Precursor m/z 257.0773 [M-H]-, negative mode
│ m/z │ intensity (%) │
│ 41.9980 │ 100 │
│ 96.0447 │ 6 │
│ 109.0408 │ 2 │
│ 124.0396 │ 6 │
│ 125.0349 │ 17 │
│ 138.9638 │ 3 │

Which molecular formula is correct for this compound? C10H14N2O6
Biosynthetic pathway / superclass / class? Carbohydrates > Nucleosides > Pyrimidine nucleos(t)ides
Which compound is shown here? 5-Methyluridine
Canonical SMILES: Cc1cn(C2OC(CO)C(O)C2O)c(=O)[nH]c1=O
Which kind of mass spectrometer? Orbitrap ID-X
CE: NCE 60%
